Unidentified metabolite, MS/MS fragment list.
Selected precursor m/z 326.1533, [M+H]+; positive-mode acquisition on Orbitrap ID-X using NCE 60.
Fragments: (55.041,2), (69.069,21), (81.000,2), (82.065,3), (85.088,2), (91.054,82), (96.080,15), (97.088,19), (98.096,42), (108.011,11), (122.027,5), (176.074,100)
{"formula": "C15H23N3O3S", "smiles": "CS(=O)(=O)N1CCC(CNC(=O)NCc2ccccc2)CC1"}
